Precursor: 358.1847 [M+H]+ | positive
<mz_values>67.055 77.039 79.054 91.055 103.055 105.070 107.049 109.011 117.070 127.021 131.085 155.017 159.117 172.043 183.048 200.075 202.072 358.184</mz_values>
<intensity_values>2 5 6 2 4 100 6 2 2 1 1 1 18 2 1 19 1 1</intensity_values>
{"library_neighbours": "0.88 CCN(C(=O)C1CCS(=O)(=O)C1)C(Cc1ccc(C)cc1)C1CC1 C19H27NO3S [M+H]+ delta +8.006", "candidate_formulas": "C21H27NO2S (+3.3 ppm), C12H24N9O2P (-4.6 ppm), C16H28ClN5S (+5.7 ppm); 48 CHNOPSFCl formulas within 10 ppm", "formula": "C21H27NO2S", "diagnostic_ions": "77.039 = phenyl", "smiles": "CCS(=O)(=O)c1ccc(CNC(Cc2ccccc2C)C2CC2)cc1", "instrument": "Bruker timsTOF Pro 2", "collision_energy": "20/40/60 eV combined", "ccs": "186.2"}
